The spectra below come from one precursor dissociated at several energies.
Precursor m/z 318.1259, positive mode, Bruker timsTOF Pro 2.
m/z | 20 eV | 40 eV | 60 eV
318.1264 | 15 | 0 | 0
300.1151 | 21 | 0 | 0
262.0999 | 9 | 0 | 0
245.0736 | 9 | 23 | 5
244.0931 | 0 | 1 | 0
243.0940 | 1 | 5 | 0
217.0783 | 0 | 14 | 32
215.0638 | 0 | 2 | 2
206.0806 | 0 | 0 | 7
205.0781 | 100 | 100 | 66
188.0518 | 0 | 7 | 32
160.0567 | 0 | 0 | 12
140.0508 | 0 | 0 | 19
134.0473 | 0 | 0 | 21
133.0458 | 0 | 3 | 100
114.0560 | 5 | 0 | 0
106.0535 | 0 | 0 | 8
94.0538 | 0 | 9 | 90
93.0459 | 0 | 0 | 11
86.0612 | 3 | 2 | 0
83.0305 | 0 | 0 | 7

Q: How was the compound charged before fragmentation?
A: [M+H]+
Q: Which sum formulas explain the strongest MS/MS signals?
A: 300.1151 C16H15FN3O2+, 245.0736 C13H10FN2O2+, 217.0783 C12H10FN2O+, 205.0781 C11H10FN2O+, 188.0518 C11H7FNO+, 160.0567 C10H7FN+
Q: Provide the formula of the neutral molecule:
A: C16H16FN3O3
Q: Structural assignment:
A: CCC(=O)NCC(=O)Nc1ccc(Oc2ccc(F)cc2)cn1
